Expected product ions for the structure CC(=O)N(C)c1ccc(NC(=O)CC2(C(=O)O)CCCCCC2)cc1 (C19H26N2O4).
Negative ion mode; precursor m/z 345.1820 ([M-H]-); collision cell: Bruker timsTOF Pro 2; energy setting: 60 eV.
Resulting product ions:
105.047 9
133.041 100
148.064 88
163.088 10
175.051 3
271.146 6
